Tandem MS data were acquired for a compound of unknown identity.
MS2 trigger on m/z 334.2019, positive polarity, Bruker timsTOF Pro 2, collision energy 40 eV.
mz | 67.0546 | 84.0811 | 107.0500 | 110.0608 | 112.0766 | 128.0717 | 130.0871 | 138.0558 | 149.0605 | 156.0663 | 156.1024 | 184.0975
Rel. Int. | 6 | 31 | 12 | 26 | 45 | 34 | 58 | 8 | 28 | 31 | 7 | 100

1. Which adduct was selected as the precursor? [M+H]+
2. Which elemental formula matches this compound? C19H27NO4
3. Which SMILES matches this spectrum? CC(C)(C)c1ccc(OCCC(=O)N2CCC(C(=O)O)CC2)cc1
